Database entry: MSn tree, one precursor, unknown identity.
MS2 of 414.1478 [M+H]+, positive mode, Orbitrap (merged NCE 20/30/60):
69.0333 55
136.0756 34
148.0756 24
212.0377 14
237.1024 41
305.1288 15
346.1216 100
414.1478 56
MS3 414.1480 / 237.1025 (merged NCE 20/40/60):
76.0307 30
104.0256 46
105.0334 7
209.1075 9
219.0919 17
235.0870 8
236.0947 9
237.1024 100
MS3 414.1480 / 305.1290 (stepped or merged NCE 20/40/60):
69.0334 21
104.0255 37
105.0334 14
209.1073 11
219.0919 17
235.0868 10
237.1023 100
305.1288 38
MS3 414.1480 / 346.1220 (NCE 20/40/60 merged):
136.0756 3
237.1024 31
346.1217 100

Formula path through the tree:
C21H24N3O4S+, minus C6H11NO3S gives C15H13N2O+
C21H24N3O4S+, minus C2H7NO2S gives C19H17N2O2+
C21H24N3O4S+, minus C4H4O gives C17H20N3O3S+
Formula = C21H23N3O4S
Smiles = CN(C)S(=O)(=O)c1ccc(C(=O)Nc2ccc3c(c2)N(C(=O)C2CC2)CC3)cc1
